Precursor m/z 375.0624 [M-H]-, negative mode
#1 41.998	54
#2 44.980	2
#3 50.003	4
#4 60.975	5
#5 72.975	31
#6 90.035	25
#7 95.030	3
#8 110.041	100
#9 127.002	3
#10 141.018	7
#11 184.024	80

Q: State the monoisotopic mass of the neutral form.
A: 376.0693
Q: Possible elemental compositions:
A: C18H14F2N2O3S (+0.9 ppm), C13H12N8O4S (-1.5 ppm), C15H15F3N2O4S (-2.1 ppm), C23H17ClOS (+2.2 ppm); 91 CHNOPSFCl formulas within 5 ppm
Q: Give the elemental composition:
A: C18H14F2N2O3S
Q: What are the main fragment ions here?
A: 184.024 C8H7FNOS-, 110.041 C6H5FN-, 95.030 C6H4F-, 90.035 C6H4N-, 72.975 C2HOS-, 50.003 C3N-, 41.998 CNO-
Q: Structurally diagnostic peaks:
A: 41.998 = cyanate
Q: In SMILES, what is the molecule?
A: O=C(CSC1CC(=O)N(c2ccc(F)cc2)C1=O)Nc1cccc(F)c1
Q: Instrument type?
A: Orbitrap ID-X, MSn scans merged into one pseudo-MS2
Q: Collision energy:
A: NCE 15/20/40/60 merged
